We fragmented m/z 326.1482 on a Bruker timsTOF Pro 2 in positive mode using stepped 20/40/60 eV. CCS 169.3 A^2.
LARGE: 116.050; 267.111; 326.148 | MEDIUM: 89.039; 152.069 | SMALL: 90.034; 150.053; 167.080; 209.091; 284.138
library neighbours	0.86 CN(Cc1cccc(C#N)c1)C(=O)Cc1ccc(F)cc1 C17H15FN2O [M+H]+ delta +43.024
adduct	[M+H]+
formula	C16H18F3N3O
fragments	267.111 C14H14F3N2+; 152.069 C6H9F3N+
name	N-{1-[(3-cyanophenyl)methyl]-6-(trifluoromethyl)piperidin-3-yl}acetamide
smiles	CC(=O)NC1CCC(C(F)(F)F)N(Cc2cccc(C#N)c2)C1
